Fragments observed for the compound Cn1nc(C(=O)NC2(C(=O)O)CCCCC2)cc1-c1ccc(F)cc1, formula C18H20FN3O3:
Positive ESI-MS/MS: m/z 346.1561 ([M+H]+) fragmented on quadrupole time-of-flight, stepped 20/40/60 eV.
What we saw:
strong: m/z 203.0625, 300.1512
medium: m/z 134.0410
weak: m/z 98.0971, 346.1569
Collision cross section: 183.8
